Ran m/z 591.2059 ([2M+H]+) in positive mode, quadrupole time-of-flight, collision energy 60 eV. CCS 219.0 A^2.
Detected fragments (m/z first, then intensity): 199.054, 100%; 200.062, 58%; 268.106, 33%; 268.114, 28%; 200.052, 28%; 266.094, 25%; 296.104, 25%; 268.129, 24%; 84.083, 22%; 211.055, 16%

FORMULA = C13H17N3O3S
SMILES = CS(=O)(=O)c1ccc(N2CCN(C3CC3)C(=O)C2)nc1
